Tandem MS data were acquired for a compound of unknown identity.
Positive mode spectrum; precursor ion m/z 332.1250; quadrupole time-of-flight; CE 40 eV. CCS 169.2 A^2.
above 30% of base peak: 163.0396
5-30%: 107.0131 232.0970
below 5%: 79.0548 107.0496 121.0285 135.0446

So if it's [M+H]+, the molecule itself is 332.1250 - 1.0073 = 331.1177 Da.
Candidates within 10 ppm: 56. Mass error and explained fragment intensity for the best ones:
C16H17N3O5 +2.7 ppm, 100%
C14H14FN7O2 -4.8 ppm, 100%
C11H18ClN7O3 +5.3 ppm, 100%
C16H17F4NO2 -5.5 ppm, 100%
Rather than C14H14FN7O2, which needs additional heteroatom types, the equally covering C16H17N3O5 is selected (+2.7 ppm, RDBE 10).
Fragments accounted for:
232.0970 C13H14NO3+, loss of C3H4N2O2
163.0396 C9H7O3+, loss of C7H11N3O2
135.0446 C8H7O2+, loss of C8H11N3O3
107.0496 C7H7O+, loss of C9H11N3O4
107.0131 C6H3O2+, loss of C10H15N3O3
Identified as O=C(NC1COCC1Oc1cn[nH]c1)c1cccc2c1OCCO2 (molecular formula C16H17N3O5).
